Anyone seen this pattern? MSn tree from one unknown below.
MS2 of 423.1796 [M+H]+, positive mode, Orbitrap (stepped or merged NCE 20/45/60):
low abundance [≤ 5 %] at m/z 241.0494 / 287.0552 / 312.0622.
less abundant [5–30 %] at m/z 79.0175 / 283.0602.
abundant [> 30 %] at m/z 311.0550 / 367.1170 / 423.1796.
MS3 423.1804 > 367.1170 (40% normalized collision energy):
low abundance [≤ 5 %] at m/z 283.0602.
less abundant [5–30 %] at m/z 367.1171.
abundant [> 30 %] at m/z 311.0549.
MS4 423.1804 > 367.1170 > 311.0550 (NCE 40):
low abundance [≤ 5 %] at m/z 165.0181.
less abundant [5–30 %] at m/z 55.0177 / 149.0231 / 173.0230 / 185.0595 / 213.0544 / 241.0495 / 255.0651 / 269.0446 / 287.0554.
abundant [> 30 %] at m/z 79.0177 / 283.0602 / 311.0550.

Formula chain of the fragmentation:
C25H27O6+ -(C4H8)-> C21H19O6+ -(C4H8)-> C17H11O6+
Anyone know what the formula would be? C25H26O6
What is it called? Epimedokoreanin B
Q: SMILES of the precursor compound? CC(C)=CCc1cc(-c2cc(=O)c3c(O)cc(O)c(CC=C(C)C)c3o2)cc(O)c1O
